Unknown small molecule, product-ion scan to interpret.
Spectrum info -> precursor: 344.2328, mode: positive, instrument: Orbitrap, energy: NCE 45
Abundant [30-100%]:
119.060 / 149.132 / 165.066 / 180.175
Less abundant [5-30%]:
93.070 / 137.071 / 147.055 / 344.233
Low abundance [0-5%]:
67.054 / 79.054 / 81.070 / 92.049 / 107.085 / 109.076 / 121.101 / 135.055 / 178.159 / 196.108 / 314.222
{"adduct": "[M+H]+", "formula": "C20H29N3O2", "smiles": "CN(CC12CC3CC(CC(C3)C1)C2)C(=O)c1cn[nH]c1C1CCOC1"}
